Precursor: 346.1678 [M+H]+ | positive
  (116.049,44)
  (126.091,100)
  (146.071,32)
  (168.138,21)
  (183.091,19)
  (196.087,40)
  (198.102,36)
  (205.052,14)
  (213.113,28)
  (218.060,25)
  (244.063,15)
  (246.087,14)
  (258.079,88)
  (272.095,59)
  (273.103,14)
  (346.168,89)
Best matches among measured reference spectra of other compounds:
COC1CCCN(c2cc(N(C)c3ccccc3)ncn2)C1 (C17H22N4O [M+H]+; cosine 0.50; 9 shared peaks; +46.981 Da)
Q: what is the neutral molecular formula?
C19H24ClN3O
Candidate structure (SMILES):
O1CCN(c2nc(-c3ccc(Cl)cc3)nc(C)c2CCCC)CC1
Which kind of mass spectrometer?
Orbitrap ID-X
Which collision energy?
NCE 60%
